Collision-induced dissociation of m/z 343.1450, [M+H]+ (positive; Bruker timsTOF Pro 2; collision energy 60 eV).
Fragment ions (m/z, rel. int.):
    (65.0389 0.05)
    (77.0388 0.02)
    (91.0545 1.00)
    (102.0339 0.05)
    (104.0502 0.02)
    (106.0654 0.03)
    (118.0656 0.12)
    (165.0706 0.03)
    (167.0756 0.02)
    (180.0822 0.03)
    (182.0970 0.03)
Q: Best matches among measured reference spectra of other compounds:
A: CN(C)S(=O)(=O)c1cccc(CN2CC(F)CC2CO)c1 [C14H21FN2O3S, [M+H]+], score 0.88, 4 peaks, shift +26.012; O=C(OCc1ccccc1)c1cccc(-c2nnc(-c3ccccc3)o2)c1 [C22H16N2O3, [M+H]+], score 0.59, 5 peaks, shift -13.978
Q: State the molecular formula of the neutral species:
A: C22H18N2O2
Q: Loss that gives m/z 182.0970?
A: C9H7NO2
Q: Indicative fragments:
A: 91.0545 = benzyl/tropylium, 77.0388 = phenyl
Q: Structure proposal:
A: N#Cc1ccccc1OCC(=O)Nc1ccccc1Cc1ccccc1
